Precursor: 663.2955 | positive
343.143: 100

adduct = [2M+Na]+
formula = C20H20N2O2
fragments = 343.143 C20H20N2NaO2+
instrument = Bruker timsTOF Pro 2
collision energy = 40 eV
ccs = 259.4
